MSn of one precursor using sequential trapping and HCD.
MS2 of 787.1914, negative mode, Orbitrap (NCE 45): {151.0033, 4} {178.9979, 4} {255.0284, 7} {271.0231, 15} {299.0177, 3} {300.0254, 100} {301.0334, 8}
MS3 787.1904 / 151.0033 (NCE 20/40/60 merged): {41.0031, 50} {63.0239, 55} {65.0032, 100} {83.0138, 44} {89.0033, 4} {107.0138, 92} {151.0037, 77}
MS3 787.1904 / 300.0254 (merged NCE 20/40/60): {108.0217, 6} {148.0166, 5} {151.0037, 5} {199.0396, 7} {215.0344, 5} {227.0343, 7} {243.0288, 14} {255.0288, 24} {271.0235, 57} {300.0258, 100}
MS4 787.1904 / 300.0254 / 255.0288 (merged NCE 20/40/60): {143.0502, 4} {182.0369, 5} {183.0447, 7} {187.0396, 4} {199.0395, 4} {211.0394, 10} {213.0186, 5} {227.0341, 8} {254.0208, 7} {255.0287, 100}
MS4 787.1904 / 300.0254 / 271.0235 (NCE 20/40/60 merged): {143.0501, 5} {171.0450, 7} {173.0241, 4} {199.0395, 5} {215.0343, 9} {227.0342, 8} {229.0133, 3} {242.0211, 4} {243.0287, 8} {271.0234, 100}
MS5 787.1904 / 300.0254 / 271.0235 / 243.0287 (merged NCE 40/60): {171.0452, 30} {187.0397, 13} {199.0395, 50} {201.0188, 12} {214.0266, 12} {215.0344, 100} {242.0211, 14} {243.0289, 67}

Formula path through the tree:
C33H39O22-, minus C18H31O15 gives C15H8O7-, minus CHO2 gives C14H7O5-
C33H39O22-, minus C18H31O15 gives C15H8O7-, minus CHO gives C14H7O6-, minus CO gives C13H7O5-
Question: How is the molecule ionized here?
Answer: [M-H]-
Question: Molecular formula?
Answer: C33H40O22
Question: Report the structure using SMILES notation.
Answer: O=c1c(OC2OC(CO)C(O)C(O)C2OC2OC(CO)C(O)C(O)C2OC2OC(CO)C(O)C(O)C2O)c(-c2ccc(O)c(O)c2)oc2cc(O)cc(O)c12
Question: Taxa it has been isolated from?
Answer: Pisum sativum
